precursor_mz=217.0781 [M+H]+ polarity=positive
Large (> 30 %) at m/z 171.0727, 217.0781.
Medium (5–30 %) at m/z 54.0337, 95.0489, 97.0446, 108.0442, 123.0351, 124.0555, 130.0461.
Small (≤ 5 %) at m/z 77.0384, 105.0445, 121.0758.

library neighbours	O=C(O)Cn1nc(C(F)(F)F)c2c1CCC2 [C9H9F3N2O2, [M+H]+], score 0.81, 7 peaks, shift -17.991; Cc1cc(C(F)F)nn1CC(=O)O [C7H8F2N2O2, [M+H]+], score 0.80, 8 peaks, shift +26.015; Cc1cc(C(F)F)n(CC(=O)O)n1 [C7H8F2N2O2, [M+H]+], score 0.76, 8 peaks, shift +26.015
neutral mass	216.0710
candidate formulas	C9H10F2N2O2 (-1.0 ppm), C14H13Cl (+1.1 ppm), C11H14ClFO (-4.2 ppm); 6 CHNOPSFCl formulas within 5 ppm
formula	C9H10F2N2O2
precursor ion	C9H11F2N2O2+
smiles	O=C(O)Cn1nc(C(F)F)c2c1CCC2
instrument	Orbitrap ID-X, MSn scans merged into one pseudo-MS2
collision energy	merged NCE 15/20/30/40/60
